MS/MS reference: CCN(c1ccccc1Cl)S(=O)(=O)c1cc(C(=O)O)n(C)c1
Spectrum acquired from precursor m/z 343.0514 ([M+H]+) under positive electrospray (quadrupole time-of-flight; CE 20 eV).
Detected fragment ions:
**dominant (over 30%)** 155.051
**intermediate (5 to 30%)** 140.027,154.043,188.002
CCS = 165.7
